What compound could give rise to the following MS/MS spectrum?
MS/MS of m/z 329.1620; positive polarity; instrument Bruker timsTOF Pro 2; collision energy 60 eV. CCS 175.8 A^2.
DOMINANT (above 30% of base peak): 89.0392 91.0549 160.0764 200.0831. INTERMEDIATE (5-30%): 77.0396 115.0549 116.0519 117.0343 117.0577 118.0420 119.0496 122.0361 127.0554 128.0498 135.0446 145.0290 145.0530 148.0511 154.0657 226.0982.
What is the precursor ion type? [M+H]+. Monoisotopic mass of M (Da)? 328.1535. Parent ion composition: C17H21N4O3+. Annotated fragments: 200.0831 C11H10N3O+, 160.0764 C10H10NO+, 145.0530 C7H5N4+, 91.0549 C7H7+, 89.0392 C7H5+. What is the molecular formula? C17H20N4O3. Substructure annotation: amide; lactam; methoxy; benzene ring; pyrazole. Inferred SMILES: COCCn1ccc(NC(=O)C2CN(C)C(=O)c3ccccc32)n1.
